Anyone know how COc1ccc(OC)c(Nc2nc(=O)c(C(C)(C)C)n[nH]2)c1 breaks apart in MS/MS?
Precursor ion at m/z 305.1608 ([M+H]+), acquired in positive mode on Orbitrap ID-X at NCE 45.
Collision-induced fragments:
247.1193 100 (C12H15N4O2+)
273.1350 95 (C14H17N4O2+)
139.0630 87 (C7H9NO2+)
164.0583 69
305.1614 68 (C15H21N4O3+)
57.0699 62 (C4H9+)
99.0918 52
262.1428 46
178.0741 34
179.0819 33
275.1145 28 (C13H15N4O3+)
190.0614 28
